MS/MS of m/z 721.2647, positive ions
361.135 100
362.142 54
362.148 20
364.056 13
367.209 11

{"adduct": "[2M+H]+", "formula": "C19H18F2N2O3", "instrument": "Bruker timsTOF Pro 2", "collision_energy": "20 eV", "ccs": "262.4"}
